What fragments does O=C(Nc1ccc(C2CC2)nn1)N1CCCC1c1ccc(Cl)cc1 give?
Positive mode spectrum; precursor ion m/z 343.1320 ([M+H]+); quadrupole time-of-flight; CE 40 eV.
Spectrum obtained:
S, over 30%: 130.078 [C10H10+] 136.087 [C7H10N3+] 162.067 [C8H8N3O+] 165.047 [C10H10Cl+] | M, 5 to 30%: 119.061 [C7H7N2+] 125.016 [C7H6Cl+] 129.070 [C10H9+] 180.058 [C10H11ClN+] 208.053 [C11H11ClNO+] | W, up to 5%: 92.050 94.066 109.077 128.062 [C10H8+] 134.072 [C7H8N3+] 135.055 138.995 140.027 [C7H7ClN+] 163.031 [C10H8Cl+] 182.074 [C10H13ClN+]
Collision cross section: 183.3
